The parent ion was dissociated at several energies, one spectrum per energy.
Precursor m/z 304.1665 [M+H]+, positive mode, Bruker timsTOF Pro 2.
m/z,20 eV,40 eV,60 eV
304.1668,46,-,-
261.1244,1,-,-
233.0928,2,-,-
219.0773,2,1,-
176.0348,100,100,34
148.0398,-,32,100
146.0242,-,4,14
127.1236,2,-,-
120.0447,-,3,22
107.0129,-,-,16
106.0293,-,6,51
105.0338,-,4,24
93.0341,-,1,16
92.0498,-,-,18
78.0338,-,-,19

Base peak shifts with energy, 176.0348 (C9H6NO3+) first, then 148.0398 (C8H6NO2+) at the top of the ramp.
1. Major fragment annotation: 176.0348 C9H6NO3+, 148.0398 C8H6NO2+, 146.0242 C8H4NO2+, 120.0447 C7H6NO+, 106.0293 C6H4NO+, 105.0338 C7H5O+, 93.0341 C6H5O+, 92.0498 C6H6N+
2. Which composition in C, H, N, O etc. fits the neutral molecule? C16H21N3O3
3. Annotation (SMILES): CCC1CN(C)CCN1C(=O)c1cccc2c1OCC(=O)N2
